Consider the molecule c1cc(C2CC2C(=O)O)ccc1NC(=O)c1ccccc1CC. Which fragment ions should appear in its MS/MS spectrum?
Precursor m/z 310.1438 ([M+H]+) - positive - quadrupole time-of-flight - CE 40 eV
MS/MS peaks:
productMz = 77.039 ab = 5 ann = C6H5+
productMz = 79.055 ab = 9 ann = C6H7+
productMz = 91.055 ab = 8 ann = C7H7+
productMz = 103.055 ab = 7 ann = C8H7+
productMz = 105.070 ab = 43 ann = C8H9+
productMz = 115.055 ab = 11 ann = C9H7+
productMz = 133.065 ab = 100 ann = C9H9O+
